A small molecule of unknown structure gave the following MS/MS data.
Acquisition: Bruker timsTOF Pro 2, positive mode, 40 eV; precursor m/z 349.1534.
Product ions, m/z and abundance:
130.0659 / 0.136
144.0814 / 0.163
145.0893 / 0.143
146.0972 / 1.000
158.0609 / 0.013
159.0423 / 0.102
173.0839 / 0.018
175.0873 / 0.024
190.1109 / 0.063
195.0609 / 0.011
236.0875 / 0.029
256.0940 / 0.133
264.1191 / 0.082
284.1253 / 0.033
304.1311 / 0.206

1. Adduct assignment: [M+H]+
2. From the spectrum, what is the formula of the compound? C19H19F3N2O
3. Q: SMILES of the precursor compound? CC1CC(C(N)=O)c2ccccc2N1Cc1ccccc1C(F)(F)F
